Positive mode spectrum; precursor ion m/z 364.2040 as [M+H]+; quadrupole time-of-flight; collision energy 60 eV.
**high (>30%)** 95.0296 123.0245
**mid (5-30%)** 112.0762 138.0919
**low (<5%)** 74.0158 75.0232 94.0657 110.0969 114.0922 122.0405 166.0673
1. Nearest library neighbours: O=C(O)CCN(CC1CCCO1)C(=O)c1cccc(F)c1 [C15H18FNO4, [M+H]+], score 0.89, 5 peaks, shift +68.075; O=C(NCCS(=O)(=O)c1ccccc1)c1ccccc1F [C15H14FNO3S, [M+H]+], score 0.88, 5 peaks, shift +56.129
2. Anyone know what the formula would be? C19H26FN3O3
3. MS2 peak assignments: 138.0919 C8H12NO+, 123.0245 C7H4FO+, 114.0922 C6H12NO+, 112.0762 C6H10NO+, 95.0296 C6H4F+
4. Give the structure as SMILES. O=C(NCCN1CCOCC1)C1CCCN(C(=O)c2ccc(F)cc2)C1
